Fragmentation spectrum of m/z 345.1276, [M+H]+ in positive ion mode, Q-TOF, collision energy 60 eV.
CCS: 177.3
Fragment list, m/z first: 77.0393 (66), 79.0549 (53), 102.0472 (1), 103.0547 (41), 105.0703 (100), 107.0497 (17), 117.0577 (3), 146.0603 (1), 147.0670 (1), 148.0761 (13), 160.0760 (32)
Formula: C18H20N2O3S. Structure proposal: c1ccc2oc(CCNS(=O)(=O)CCc3ccccc3)nc2c1C.
